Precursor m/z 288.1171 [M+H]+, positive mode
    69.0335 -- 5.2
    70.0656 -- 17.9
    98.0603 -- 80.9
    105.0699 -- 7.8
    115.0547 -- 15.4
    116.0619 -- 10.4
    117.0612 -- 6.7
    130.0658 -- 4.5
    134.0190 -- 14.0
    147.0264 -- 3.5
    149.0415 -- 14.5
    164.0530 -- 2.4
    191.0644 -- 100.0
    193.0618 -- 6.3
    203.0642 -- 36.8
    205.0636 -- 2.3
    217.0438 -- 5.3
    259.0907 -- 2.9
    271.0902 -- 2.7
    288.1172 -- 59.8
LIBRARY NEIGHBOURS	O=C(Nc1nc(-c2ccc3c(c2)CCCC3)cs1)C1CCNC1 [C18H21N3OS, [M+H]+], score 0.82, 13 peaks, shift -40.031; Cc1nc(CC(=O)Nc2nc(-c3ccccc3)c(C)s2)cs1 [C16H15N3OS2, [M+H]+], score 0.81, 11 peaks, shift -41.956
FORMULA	C15H17N3OS
SMILES	Cc1ccccc1-c1cnc(NC(=O)C2CCNC2)s1
NAME	N-[5-(2-methylphenyl)-1,3-thiazol-2-yl]pyrrolidine-3-carboxamide
INSTRUMENT	Bruker timsTOF Pro 2
COLLISION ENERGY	stepped 20/40/60 eV
CCS	173.0
